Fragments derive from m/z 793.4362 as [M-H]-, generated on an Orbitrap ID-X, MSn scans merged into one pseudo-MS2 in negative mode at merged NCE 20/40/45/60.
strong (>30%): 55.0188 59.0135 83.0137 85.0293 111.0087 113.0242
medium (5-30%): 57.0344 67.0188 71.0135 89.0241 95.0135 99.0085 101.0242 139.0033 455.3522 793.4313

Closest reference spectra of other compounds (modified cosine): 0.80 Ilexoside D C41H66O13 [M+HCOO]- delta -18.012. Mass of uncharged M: 794.4453. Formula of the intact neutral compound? C42H66O14. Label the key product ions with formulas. 111.0087 C5H3O3-, 85.0293 C4H5O2-, 83.0137 C4H3O2-, 59.0135 C2H3O2-, 55.0188 C3H3O-. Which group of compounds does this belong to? Lipids and lipid-like molecules > Prenol lipids > Terpene glycosides. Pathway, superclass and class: Terpenoids > Triterpenoids > Oleanane triterpenoids. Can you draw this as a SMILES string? CC1(C)CCC2(C(=O)O)CCC3(C)C(=CCC4C5(C)CCC(OC6OC(C(=O)O)C(O)C(OC7OC(CO)C(O)C(O)C7O)C6O)C(C)(C)C5CCC43C)C2C1. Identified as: Calenduloside G. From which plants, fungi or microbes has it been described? Aralia elata, Aralia armata.
